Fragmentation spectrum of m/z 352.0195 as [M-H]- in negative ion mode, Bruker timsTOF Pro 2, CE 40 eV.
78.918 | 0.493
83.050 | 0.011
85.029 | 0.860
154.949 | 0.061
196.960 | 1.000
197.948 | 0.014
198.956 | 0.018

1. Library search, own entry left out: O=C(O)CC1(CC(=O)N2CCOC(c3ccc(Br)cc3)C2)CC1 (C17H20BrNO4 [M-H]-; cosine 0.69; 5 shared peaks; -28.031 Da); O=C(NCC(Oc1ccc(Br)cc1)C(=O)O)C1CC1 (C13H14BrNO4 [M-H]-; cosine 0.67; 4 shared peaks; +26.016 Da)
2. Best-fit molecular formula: C15H16BrNO4
3. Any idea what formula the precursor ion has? C15H15BrNO4-
4. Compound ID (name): 1-[2-(4-bromophenyl)morpholine-4-carbonyl]cyclopropane-1-carboxylic acid
5. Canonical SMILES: O=C(O)C1(C(=O)N2CCOC(c3ccc(Br)cc3)C2)CC1
